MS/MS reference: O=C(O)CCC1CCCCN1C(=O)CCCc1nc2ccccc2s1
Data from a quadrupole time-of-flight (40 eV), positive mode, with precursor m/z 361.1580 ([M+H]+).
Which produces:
Abundant, 30-100%: 176.054 [C10H10NS+],204.049 [C11H10NOS+]
Less abundant, 5-30%: 140.108 [C8H14NO+],158.119 [C8H16NO2+]
Low abundance, 0-5%: 148.023 [C8H6NS+],162.038 [C9H8NS+]
Ion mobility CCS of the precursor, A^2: 183.0
